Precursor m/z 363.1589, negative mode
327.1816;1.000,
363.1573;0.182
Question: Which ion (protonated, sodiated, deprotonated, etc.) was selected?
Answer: [M+Cl]-
Question: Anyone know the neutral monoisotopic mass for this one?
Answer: 328.1899
Question: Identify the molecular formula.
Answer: C18H24N4O2
Question: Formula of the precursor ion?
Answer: C18H24ClN4O2-
Question: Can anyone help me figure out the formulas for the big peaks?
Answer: 327.1816 C18H23N4O2-
Question: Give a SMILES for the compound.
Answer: COc1ccc(CCC(=O)N2CCCC(c3n[nH]c(C)n3)C2)cc1
Question: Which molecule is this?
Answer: 3-(4-METHOXYPHENYL)-1-[3-(5-METHYL-4H-1,2,4-TRIAZOL-3-YL)PIPERIDIN-1-YL]PROPAN-1-ONE
Question: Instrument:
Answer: Orbitrap ID-X
Question: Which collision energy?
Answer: 15% (normalized)
